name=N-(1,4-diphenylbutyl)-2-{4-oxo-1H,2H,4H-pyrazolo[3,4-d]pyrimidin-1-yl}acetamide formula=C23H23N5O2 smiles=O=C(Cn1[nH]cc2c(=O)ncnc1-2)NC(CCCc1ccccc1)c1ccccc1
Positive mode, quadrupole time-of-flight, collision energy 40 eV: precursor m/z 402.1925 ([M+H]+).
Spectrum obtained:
above 30% of base peak: 131.086 | 5-30%: 91.055 137.046 149.046 194.068 | below 5%: 116.062 117.070 129.070
